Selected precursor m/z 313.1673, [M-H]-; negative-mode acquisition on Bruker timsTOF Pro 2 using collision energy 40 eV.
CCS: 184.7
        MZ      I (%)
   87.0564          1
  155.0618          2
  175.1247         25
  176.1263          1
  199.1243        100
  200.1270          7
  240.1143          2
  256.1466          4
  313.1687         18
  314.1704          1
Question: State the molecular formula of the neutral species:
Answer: C17H22N4O2
Question: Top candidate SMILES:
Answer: Cc1ccc(Nc2cc(=O)n(C)c(=O)n2C)cc1N1CCCC1
